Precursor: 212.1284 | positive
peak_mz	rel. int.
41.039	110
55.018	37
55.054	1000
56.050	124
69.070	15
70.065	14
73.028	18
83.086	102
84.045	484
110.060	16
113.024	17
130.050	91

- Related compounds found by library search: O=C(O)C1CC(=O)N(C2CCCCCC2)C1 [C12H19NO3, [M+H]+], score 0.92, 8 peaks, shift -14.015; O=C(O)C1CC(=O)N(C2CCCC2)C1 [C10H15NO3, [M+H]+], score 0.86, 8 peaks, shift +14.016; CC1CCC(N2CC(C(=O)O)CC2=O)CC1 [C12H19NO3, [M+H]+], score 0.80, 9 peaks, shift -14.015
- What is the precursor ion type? [M+H]+
- Give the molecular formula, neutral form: C11H17NO3
- Can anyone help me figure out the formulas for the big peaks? 130.050 C5H8NO3+, 84.045 C4H6NO+, 83.086 C6H11+, 56.050 C3H6N+, 55.054 C4H7+, 55.018 C3H3O+, 41.039 C3H5+
- Functional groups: carboxylic acid, lactam
- Which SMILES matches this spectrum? O=C(O)C1CC(=O)N(C2CCCCC2)C1
- MS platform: Orbitrap ID-X
- Which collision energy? NCE 60%
